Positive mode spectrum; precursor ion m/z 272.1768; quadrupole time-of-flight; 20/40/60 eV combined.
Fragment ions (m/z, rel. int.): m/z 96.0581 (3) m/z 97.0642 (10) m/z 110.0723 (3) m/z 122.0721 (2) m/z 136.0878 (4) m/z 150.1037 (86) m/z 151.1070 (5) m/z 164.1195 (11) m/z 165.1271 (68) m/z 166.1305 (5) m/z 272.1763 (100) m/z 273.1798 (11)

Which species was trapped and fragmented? [M+H]+. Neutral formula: C16H21N3O. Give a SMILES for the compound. Cc1cccc(OCc2nnc3n2CC(C)(C)CC3)c1. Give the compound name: 6,6-dimethyl-3-[(3-methylphenoxy)methyl]-5H,6H,7H,8H-[1,2,4]triazolo[4,3-a]pyridine.
